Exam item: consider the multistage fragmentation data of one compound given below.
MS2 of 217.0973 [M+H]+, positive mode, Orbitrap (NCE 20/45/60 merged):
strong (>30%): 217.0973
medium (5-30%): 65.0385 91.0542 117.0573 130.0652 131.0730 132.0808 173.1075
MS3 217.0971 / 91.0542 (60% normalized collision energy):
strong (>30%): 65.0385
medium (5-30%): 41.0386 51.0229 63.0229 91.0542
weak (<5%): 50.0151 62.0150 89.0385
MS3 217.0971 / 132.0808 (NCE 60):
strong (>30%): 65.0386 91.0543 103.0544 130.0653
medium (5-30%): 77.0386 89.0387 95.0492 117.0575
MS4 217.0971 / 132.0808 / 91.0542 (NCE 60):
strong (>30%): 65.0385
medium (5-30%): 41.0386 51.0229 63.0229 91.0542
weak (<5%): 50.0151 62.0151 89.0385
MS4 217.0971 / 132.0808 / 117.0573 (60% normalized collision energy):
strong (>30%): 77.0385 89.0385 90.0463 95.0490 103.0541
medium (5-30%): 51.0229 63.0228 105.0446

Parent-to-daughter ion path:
C12H13N2O2+, minus C5H6N2O2 gives C7H7+
{"formula": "C12H12N2O2", "smiles": "Cc1cccc(-n2ncc(C(=O)O)c2C)c1"}
